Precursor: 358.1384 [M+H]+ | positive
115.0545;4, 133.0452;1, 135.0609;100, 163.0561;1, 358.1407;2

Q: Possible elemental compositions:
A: C19H20FN3OS (0.0 ppm), C12H28N3O3PS2 (+0.4 ppm), C17H22F2NO3P (+1.6 ppm), C10H21ClFN7O4 (-4.6 ppm); 39 CHNOPSFCl formulas within 5 ppm
Q: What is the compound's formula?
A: C19H20FN3OS
Q: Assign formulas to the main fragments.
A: 135.0609 C9H8F+; 115.0545 C9H7+
Q: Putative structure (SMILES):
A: C12CN(C(=O)C3(c4ccc(F)cc4)CC3)CC1CN(c1nccs1)C2
Q: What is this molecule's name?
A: 2-{5-[1-(4-fluorophenyl)cyclopropanecarbonyl]-octahydropyrrolo[3,4-c]pyrrol-2-yl}-1,3-thiazole
Q: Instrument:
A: Orbitrap ID-X
Q: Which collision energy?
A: 45% (normalized)
